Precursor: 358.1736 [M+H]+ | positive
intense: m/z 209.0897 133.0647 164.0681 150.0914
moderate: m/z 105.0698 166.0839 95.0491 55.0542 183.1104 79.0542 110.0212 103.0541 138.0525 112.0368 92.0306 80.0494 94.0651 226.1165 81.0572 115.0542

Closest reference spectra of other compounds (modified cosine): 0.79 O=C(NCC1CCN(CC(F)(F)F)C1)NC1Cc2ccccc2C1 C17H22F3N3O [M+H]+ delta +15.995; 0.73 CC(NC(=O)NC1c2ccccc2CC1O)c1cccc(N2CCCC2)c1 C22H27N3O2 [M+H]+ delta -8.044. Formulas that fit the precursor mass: C17H22F3N3O2 (-0.2 ppm), C15H27N5OS2 (+1.7 ppm), C10H19F4N9O (+4.1 ppm), C12H25F2N5O3S (+4.8 ppm); 28 CHNOPSFCl formulas within 5 ppm. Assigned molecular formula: C17H22F3N3O2. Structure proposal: O=C(NCC1CCN(CC(F)(F)F)C1)NC1c2ccccc2CC1O. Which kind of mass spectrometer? Orbitrap ID-X, MSn scans merged into one pseudo-MS2. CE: stepped or merged NCE 20/30/40/60.
